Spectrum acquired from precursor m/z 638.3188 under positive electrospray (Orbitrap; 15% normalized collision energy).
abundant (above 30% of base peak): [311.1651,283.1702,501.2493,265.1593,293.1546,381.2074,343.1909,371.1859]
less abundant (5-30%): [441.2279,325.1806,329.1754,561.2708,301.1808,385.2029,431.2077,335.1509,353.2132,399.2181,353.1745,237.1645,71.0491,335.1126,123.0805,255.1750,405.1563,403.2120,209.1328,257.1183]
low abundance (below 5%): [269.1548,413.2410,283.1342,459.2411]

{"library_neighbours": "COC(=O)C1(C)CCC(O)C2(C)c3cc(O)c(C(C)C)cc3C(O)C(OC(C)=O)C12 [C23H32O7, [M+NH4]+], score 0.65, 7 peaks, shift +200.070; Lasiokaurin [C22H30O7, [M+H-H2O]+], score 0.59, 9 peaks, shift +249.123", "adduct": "[M+NH4]+", "neutral_mass": "620.2833", "formula": "C32H44O12", "class": "Diterpenoids", "np_class": "Terpenoids / Diterpenoids / Jatrophane diterpenoids", "smiles": "C=C1C(OC(C)=O)C(OC(=O)C(C)C)C(=O)C(C)(C)C=CC(C)C(=O)C2(OC(C)=O)CC(C)C(OC(C)=O)C2C1OC(C)=O", "main_family": "Euphorbiaceae"}
